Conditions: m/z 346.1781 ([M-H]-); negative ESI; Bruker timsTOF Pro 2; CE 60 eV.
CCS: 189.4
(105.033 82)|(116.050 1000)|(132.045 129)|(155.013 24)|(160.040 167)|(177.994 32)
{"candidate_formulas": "C11H22F5N7 (-0.9 ppm), C18H31ClFNS (+1.2 ppm), C18H25N3O4 (+2.5 ppm), C17H30ClNO4 (-2.8 ppm), C16H24F3N3O2 (+9.5 ppm); 35 CHNOPSFCl formulas within 10 ppm", "formula": "C18H25N3O4", "fragments": "160.040 C9H6NO2-, 132.045 C8H6NO-, 116.050 C8H6N-, 105.033 C7H5O-", "smiles": "CC(C)COC(=O)N1CCN(C(=O)CNC(=O)c2ccccc2)CC1", "name": "2-methylpropyl 4-[2-(phenylformamido)acetyl]piperazine-1-carboxylate"}
